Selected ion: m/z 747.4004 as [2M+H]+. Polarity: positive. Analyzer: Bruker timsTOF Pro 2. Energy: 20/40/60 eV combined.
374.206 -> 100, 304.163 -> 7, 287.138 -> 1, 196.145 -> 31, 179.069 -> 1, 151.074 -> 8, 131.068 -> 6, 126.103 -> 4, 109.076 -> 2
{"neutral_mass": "373.1977", "formula": "C18H26F3N3O2", "fragments": "304.163 C14H21F3N3O+, 126.103 C6H12N3+", "smiles": "CC(C)c1nc(C2CCN(C(=O)C3CCCCC3C(F)(F)F)CC2)no1"}
